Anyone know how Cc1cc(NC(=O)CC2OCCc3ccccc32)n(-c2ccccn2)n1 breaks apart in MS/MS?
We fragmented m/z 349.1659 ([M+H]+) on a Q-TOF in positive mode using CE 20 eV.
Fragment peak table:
S (over 30%): 349.167; 175.099; 133.066 | M (5 to 30%): 201.078
CCS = 178.2
